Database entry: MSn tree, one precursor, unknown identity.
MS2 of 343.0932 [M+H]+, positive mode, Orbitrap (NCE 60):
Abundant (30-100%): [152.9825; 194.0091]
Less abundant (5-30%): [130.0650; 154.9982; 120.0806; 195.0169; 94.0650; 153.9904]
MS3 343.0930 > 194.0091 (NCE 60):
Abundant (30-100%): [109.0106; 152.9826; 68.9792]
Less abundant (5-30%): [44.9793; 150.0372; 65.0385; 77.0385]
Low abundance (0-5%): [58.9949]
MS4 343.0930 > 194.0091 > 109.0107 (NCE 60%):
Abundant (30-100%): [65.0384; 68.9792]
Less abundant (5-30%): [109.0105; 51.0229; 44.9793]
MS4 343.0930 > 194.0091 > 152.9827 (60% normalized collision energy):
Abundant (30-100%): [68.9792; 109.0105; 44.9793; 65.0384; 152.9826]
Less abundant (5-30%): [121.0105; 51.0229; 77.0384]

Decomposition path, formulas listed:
C18H19N2OS2+ -(C9H11NO)-> C9H8NS2+ -(C2H3N)-> C7H5S2+
What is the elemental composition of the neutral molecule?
C18H18N2OS2
Identify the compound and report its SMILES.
CCc1ccccc1NC(=O)Cc1sc(C)nc1-c1cccs1
Name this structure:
N-(2-ethylphenyl)-2-[2-methyl-4-(2-thienyl)-1,3-thiazol-5-yl]acetamide
